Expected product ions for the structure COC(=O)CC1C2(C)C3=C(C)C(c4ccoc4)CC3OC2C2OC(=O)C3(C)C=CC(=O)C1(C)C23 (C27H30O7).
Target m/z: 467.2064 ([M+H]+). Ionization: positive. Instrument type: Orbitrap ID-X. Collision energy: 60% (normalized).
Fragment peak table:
mz <- c(123.081, 135.081, 147.081, 159.081, 173.096, 183.081, 197.097, 211.076)
intensity <- c(0.57, 1.00, 0.39, 0.53, 0.39, 0.51, 0.53, 0.58)
assignment <- c("C8H11O+", "C9H11O+", "C10H11O+", "C11H11O+", "C12H13O+", "C13H11O+", "C14H13O+", "C14H11O2+")
